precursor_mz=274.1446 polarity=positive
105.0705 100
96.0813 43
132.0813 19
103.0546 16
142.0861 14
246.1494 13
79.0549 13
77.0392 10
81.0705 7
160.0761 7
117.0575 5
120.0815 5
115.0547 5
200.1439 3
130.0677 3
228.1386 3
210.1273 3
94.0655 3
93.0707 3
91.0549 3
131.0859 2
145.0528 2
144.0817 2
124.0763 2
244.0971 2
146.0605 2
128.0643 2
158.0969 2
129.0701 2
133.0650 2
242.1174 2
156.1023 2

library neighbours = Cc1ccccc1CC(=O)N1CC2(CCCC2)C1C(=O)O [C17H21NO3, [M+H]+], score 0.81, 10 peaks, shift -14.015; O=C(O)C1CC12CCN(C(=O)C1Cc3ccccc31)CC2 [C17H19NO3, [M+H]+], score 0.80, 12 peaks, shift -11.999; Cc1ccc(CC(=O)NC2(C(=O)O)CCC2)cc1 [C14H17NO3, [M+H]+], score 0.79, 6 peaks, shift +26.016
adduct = [M+H]+
formula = C16H19NO3
precursor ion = C16H20NO3+
fragments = 132.0813 C9H10N+, 105.0705 C8H9+, 96.0813 C6H10N+
smiles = CC1CC(C(=O)O)CCN1C(=O)C1Cc2ccccc21
name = rac-(2R,4R)-1-{bicyclo[4.2.0]octa-1,3,5-triene-7-carbonyl}-2-methylpiperidine-4-carboxylic acid
instrument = Bruker timsTOF Pro 2
collision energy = 40 eV
ccs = 163.5
